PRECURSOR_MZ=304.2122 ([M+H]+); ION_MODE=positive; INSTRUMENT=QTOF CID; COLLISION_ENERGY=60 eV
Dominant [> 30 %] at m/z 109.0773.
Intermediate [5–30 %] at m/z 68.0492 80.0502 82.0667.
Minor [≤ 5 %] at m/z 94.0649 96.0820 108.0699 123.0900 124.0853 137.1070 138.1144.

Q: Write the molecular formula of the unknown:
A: C16H25N5O
Q: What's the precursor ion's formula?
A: C16H26N5O+
Q: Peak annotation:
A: 109.0773 C6H9N2+, 80.0502 C5H6N+
Q: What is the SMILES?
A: CCn1nc(C)c(CNc2nnc(C3CCCCC3)o2)c1C
